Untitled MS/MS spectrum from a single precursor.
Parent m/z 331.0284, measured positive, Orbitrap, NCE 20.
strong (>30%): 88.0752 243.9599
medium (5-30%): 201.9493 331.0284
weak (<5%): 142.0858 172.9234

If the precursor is [M+H]+, then M = 331.0284 - 1.0073 = 330.0211 Da.
Allowing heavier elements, C12H15BrN2O4 fits at -1.2 ppm (RDBE 6).
So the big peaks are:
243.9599 C8H7BrNO3+, loss of morpholine (C4H9NO)
201.9493 C6H5BrNO2+, loss of C6H11NO2
142.0858 C7H12NO2+, loss of C5H4BrNO2
88.0752 C4H10NO+, loss of C8H6BrNO3
Fragments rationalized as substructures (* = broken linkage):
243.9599 *C(=O)CCNC(=O)c1ccc(Br)o1
201.9493 *CNC(=O)c1ccc(Br)o1
142.0858 *CCC(=O)N1CCOCC1
88.0752 *N1CCOCC1
Answer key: 5-bromo-N-[3-(morpholin-4-yl)-3-oxopropyl]furan-2-carboxamide (C12H15BrN2O4); SMILES O=C(NCCC(=O)N1CCOCC1)c1ccc(Br)o1
